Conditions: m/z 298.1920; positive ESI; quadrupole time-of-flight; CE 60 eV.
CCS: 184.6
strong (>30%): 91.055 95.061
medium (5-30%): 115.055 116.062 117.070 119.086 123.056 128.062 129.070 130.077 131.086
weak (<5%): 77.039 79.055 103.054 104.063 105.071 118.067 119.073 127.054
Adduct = [M+H]+
Precursor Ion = C18H24N3O+
Formula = C18H23N3O
Groups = amide; benzene ring; pyrrolidine; pyrazole
Smiles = CCc1ccc(C2CCN(C(=O)Cc3cnn(C)c3)C2)cc1
